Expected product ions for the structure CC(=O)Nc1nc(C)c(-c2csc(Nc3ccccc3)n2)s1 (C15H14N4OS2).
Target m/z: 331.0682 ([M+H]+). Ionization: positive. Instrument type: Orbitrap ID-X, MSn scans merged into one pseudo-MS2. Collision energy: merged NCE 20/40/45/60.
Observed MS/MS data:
(112.021; 17)
(119.060; 5)
(128.983; 10)
(154.043; 12)
(186.015; 5)
(213.048; 12)
(289.058; 77) C13H13N4S2+
(331.068; 100) C15H15N4OS2+
